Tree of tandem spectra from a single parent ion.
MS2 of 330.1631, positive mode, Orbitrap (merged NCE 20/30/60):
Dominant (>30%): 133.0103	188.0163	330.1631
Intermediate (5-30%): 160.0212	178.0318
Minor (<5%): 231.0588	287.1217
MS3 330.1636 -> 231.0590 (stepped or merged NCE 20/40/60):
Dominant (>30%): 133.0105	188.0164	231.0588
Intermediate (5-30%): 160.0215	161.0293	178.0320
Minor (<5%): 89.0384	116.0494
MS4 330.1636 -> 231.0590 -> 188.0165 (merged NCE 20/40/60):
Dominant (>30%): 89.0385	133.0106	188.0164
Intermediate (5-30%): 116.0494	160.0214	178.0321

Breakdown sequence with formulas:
C18H24N3OS+ -(C6H13N)-> C12H11N2OS+ -(C2H5N)-> C10H6NOS+
1. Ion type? [M+H]+
2. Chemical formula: C18H23N3OS
3. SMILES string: CC(C)CN1CCN(C(=O)c2ccc(-c3cccs3)nc2)CC1
4. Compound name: 1-(2-METHYLPROPYL)-4-[6-(THIOPHEN-2-YL)PYRIDINE-3-CARBONYL]PIPERAZINE
